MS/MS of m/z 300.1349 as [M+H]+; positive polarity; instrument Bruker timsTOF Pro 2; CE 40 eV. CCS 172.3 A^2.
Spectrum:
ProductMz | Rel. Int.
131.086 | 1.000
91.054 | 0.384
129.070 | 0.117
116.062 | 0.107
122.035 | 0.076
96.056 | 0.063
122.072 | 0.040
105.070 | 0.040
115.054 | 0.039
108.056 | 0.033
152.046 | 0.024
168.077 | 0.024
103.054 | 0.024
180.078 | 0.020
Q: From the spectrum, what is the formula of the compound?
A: C16H17N3O3
Q: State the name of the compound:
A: 2-{3-[1-(2-methylphenyl)cyclopropaneamido]-1H-pyrazol-1-yl}acetic acid
Q: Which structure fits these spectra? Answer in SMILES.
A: Cc1ccccc1C1(C(=O)Nc2ccn(CC(=O)O)n2)CC1
